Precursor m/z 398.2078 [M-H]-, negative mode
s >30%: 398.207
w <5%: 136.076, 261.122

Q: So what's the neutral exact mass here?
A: 399.2158
Q: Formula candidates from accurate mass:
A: C22H29N3O4 (-1.8 ppm), C16H35Cl2N5O2 (-4.3 ppm), C15H26F5N7 (-4.8 ppm); 30 CHNOPSFCl formulas within 5 ppm
Q: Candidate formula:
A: C22H29N3O4
Q: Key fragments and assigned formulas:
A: 136.076 C8H10NO-
Q: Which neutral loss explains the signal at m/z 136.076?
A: C14H18N2O3
Q: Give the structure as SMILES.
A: COc1ccc(CN2CCC(NC(=O)c3c(C)cc(C)[nH]c3=O)CC2)cc1OC
Q: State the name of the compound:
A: EiM08-38956
Q: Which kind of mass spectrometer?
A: Orbitrap ID-X
Q: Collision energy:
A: 20% (normalized)
